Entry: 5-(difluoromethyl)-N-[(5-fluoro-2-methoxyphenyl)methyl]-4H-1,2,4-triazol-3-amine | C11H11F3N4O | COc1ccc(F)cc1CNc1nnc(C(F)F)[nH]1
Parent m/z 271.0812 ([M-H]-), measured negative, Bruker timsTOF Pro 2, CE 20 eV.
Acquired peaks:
132.025 <64>  145.032 <2>  179.064 <3>  239.055 <21>  251.074 <82>  271.080 <100>
Collision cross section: 176.7
